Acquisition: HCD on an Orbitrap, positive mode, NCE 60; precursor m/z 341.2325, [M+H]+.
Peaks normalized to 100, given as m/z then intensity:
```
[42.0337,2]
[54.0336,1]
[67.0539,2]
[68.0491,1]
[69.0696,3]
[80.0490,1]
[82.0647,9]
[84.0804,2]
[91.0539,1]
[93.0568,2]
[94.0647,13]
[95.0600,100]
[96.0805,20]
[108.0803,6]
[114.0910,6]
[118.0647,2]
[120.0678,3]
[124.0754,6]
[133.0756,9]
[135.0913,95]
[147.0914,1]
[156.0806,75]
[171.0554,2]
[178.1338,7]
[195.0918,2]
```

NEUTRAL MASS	340.2263
FORMULA	C20H28N4O
SMILES	c1(NC(=O)CN2CCC(Cc3cnn(C)c3)C2)ccccc1C(C)C
